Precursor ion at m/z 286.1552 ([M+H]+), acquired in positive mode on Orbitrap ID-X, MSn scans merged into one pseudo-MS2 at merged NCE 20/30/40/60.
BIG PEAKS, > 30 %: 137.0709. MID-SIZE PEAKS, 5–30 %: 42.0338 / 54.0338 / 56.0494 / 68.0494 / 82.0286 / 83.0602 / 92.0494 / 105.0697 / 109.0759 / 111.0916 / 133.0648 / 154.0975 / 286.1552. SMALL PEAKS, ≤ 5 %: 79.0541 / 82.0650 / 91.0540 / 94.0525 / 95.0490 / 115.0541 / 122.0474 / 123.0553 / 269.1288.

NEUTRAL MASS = 285.1477
FORMULA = C16H19N3O2
PRECURSOR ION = C16H20N3O2+
RDBE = 9
SMILES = CCc1nn(C)cc1C(=O)NC1c2ccccc2CC1O
